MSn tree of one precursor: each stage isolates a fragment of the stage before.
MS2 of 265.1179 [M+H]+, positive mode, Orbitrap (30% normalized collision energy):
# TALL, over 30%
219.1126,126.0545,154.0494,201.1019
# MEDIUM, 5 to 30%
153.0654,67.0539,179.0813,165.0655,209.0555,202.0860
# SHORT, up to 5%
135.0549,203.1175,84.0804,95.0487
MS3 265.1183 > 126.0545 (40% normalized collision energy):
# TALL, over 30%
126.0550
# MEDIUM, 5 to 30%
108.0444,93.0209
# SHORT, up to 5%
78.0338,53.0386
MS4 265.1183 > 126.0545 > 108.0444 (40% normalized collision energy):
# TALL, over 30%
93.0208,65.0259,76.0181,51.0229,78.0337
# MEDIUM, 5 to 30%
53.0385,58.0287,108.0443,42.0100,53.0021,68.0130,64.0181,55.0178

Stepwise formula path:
C13H17N2O4+ -(C7H9NO2)-> C6H8NO2+ -(H2O)-> C6H6NO+
Formula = C13H16N2O4
Smiles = COc1ccnc(C(=O)NC(CC2CC2)C(=O)O)c1
